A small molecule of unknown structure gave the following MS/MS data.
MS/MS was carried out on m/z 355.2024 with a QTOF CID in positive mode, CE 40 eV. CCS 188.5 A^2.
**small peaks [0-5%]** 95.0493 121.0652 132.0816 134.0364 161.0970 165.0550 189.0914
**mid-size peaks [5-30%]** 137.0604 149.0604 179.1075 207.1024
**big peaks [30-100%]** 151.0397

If [M+H]+ is correct, the neutral compound is 355.2024 - 1.0073 = 354.1951 Da.
44 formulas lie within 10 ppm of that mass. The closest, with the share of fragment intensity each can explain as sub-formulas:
C18H27FN2O4 -1.0 ppm, 99%
C21H26N2O3 +2.2 ppm, 99%
C18H30N2O3S -7.3 ppm, 99%
Candidate C21H26N2O3 preferred (+2.2 ppm, RDBE 10); candidates such as C18H27FN2O4 achieve the same coverage only with more heteroatom kinds.
Annotated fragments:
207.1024 C12H15O3+, loss of C9H12N2
189.0914 C12H13O2+, loss of C9H14N2O
179.1075 C11H15O2+, loss of C10H12N2O
165.0550 C9H9O3+, loss of C12H18N2
151.0397 C8H7O3+, loss of C13H20N2
149.0604 C9H9O2+, loss of C12H18N2O
137.0604 C8H9O2+, loss of C13H18N2O
121.0652 C8H9O+, loss of C13H18N2O2
Here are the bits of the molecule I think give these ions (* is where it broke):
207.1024 *C(=O)c1ccc(OC)cc1OCC(C)C
179.1075 *c1ccc(OC)cc1OCC(C)C
165.0550 *COc1cc(OC)ccc1C(*)=O
151.0397 *Oc1cc(OC)ccc1C(*)=O
Taken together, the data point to COc1ccc(C(=O)NCC2(c3ccccn3)CC2)c(OCC(C)C)c1 (C21H26N2O3).
